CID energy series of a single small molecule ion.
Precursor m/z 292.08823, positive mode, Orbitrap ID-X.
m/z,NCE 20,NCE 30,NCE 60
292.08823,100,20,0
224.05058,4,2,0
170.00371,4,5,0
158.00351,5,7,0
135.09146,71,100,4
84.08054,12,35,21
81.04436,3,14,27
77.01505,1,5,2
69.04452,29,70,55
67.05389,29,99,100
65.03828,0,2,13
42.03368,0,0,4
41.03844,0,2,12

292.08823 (C11H19ClN3O2S+) rules the low-energy spectrum, and 67.05389 (C5H7+) rules the high-energy one.
ADDUCT: [M+H]+
FRAGMENTS: 135.09146 C8H11N2+, 84.08054 C5H10N+, 81.04436 C4H5N2+, 69.04452 C3H5N2+, 67.05389 C5H7+, 65.03828 C5H5+, 41.03844 C3H5+
FORMULA: C11H18ClN3O2S
SMILES: O=S(=O)(CCCCl)NC1CC(Cn2cccn2)C1
